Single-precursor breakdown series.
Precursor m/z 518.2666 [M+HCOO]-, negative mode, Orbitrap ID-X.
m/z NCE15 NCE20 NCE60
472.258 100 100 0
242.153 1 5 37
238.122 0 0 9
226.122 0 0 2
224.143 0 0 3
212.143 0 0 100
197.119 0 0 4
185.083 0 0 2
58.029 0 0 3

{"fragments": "472.258 C29H34N3O3-", "formula": "C29H35N3O3", "smiles": "CCc1cccc2c3c([nH]c12)C(CC)(CC(=O)NCC1CC(=O)N(Cc2ccccc2)C1)OCC3"}
